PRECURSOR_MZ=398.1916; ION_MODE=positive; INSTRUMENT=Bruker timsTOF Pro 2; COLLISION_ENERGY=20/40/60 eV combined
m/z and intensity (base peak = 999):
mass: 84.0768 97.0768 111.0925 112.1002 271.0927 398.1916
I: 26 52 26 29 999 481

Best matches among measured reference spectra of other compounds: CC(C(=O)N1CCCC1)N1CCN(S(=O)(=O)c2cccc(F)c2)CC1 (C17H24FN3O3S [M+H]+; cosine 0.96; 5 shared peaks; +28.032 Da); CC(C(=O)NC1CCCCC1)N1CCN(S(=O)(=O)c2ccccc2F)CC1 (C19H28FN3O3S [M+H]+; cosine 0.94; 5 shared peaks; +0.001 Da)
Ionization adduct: [M+H]+
What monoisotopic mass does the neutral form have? 397.1835
Q: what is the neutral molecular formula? C19H28FN3O3S
Peak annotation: 271.0927 C12H16FN2O2S+; 97.0768 C5H9N2+
Identify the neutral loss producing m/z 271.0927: C7H13NO
Please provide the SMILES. CC(C(=O)NC1CCCCC1)N1CCN(S(=O)(=O)c2cccc(F)c2)CC1
